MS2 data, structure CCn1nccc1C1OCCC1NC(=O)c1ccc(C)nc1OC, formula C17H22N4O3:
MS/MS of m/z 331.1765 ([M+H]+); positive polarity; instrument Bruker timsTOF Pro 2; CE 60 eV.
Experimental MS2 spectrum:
{92.050, 100} C6H6N+; {94.066, 13} C6H8N+; {95.024, 86} C4H3N2O+; {107.037, 6}; {120.045, 36} C7H6NO+; {122.060, 5} C7H8NO+; {150.056, 85} C8H8NO2+; {165.103, 5} C9H13N2O+
CCS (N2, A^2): 181.8
